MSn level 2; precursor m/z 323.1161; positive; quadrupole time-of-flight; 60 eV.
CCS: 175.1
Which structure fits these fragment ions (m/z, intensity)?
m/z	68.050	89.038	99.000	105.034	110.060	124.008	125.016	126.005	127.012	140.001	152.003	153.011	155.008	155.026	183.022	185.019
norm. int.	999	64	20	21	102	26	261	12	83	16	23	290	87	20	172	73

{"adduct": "[M+H]+", "neutral_mass": "322.1084", "fragments": "153.011 C8H6ClO+, 125.016 C7H6Cl+, 110.060 C6H8NO+, 89.038 C7H5+, 68.050 C4H6N+", "diagnostic_ions": "125.016 = chlorobenzyl, 105.034 = benzoyl", "formula": "C16H19ClN2O3", "groups": "ester; methoxy; tertiary amine; benzene ring; aryl chloride", "smiles": "COC(=O)c1ccc(Cl)c(CN(C)Cc2c(C)noc2C)c1"}
